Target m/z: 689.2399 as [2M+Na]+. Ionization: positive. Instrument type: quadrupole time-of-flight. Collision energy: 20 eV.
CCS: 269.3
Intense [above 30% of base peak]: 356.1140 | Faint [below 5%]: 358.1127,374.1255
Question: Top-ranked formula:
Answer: C17H20ClN3O2
